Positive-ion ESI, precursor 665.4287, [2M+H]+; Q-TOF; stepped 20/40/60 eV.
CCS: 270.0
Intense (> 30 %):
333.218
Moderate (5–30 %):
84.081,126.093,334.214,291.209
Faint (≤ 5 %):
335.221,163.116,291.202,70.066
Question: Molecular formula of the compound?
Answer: C19H28N2O3
Question: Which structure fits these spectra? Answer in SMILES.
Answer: CC(=O)N1CCC(NC(=O)COc2cc(C(C)C)ccc2C)CC1
